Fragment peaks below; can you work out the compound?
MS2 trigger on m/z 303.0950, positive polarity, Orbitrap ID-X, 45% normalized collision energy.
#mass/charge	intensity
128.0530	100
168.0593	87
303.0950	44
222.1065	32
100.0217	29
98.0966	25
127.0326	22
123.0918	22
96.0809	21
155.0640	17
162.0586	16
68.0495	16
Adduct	[M+H]+
Formula	C11H18N4O2S2
Rdbe	5
Groups	aniline nitrogen, sulfonamide, piperidine
Smiles	NS(=O)(=O)CC1CCCN(c2nc(C3CC3)ns2)C1
Name	[1-(3-cyclopropyl-1,2,4-thiadiazol-5-yl)piperidin-3-yl]methanesulfonamide
